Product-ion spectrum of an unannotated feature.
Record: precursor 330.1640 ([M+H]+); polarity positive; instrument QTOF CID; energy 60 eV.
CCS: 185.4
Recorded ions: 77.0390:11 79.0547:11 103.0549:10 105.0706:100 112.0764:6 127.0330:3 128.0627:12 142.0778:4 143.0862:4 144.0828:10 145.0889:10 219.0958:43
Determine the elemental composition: C18H23N3OS
Double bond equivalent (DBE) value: 9
What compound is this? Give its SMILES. Cc1ccc(Cc2sc(NC(=O)C3CCC(N)C3)nc2C)cc1
Identify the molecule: 3-amino-N-{4-methyl-5-[(4-methylphenyl)methyl]-1,3-thiazol-2-yl}cyclopentane-1-carboxamide
